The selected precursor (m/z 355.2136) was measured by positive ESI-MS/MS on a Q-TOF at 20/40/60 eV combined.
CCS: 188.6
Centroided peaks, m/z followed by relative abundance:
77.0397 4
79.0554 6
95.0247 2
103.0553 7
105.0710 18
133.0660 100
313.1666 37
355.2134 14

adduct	[M+H]+
candidate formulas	C14H32Cl2N6 (-0.6 ppm), C20H26N4O2 (+2.1 ppm), C10H27FN10OS (-3.1 ppm), C10H24F2N10O2 (+3.2 ppm); 39 CHNOPSFCl formulas within 10 ppm
formula	C20H26N4O2
fragments	313.1666 C17H21N4O2+, 133.0660 C9H9O+, 105.0710 C8H9+, 103.0553 C8H7+, 79.0554 C6H7+, 77.0397 C6H5+
smiles	N1(C(=O)c2ccc(CC)cc2)CCN(C(=O)c2ccnn2C(C)C)CC1
name	1-(4-ethylbenzoyl)-4-[1-(propan-2-yl)-1H-pyrazole-5-carbonyl]piperazine
